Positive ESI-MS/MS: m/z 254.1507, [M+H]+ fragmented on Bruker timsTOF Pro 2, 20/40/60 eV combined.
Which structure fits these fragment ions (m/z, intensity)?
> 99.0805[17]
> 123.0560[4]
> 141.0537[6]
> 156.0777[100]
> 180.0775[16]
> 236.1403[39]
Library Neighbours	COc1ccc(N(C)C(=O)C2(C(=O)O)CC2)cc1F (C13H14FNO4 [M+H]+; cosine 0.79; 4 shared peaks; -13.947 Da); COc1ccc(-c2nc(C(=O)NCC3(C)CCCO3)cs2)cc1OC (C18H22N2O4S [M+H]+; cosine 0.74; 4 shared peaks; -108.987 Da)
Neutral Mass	253.1426
Formula	C12H19N3O3
Neutral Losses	H2O (water) to 236.1403
Smiles	Cn1cc(NC(=O)CC(C)(C)C)c(=O)n(C)c1=O
